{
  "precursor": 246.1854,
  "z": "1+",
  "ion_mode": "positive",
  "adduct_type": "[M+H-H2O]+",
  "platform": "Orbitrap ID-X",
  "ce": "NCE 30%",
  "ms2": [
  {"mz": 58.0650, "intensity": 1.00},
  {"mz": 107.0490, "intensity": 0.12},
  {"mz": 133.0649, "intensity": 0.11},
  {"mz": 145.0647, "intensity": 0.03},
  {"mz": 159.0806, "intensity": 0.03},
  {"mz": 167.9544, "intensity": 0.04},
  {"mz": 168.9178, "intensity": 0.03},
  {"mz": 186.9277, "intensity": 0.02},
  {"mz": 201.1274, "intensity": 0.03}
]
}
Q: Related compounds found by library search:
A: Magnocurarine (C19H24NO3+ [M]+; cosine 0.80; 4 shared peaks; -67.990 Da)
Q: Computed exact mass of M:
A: 263.1885
Q: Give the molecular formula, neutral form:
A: C16H25NO2
Q: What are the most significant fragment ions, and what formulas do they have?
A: 133.0649 C9H9O+; 107.0490 C7H7O+; 58.0650 C3H8N+
Q: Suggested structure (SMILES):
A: CN(C)CC(c1ccc(O)cc1)C1(O)CCCCC1
Q: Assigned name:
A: Desvenlafaxine
